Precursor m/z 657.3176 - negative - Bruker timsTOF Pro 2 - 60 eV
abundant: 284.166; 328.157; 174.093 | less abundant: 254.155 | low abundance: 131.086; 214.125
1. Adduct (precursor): [2M-H]-
2. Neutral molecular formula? C19H23NO4
3. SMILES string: C(=O)(O)C12CCOCC1CN(C(=O)C1(Cc3ccccc3)CC1)C2
